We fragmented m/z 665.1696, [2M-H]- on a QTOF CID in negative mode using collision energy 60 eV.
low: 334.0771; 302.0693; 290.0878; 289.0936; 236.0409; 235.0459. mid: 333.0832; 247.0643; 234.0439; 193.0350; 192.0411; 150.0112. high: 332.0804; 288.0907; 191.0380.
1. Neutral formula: C16H16ClN3O3
2. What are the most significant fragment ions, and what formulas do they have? 332.0804 C16H15ClN3O3-, 288.0907 C15H15ClN3O-, 247.0643 C13H12ClN2O-, 234.0439 C11H9ClN3O-, 191.0380 C10H8ClN2-
3. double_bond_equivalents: 10
4. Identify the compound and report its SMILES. Cc1nn(-c2ccc(Cl)cc2)cc1C(=O)N1CCC(C(=O)O)C1
